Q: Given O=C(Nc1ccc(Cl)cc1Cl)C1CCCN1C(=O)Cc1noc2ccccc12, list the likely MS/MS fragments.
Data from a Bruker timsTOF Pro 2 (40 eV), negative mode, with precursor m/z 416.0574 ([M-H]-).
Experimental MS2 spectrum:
118.029 , 22 "C7H4NO-"
130.031 , 3 "C8H4NO-"
158.024 , 6 "C9H4NO2-"
159.973 , 13 "C6H4Cl2N-"
255.079 , 10
257.026 , 100 "C11H11Cl2N2O-"
Ion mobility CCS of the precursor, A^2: 193.5
